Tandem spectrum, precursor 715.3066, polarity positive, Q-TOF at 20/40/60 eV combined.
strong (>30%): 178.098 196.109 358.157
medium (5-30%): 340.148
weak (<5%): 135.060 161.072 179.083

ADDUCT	[2M+H]+
NEUTRAL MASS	357.1489
FORMULA	C19H20FN3O3
FRAGMENTS	178.098 C9H12N3O+
RDBE	11
GROUPS	carboxylic acid, amide, benzene ring, piperidine, pyrazole, aryl fluoride
SMILES	c1n[nH]c(C2CCCCN2C(=O)CC=Cc2cccc(F)c2)c1C(=O)O
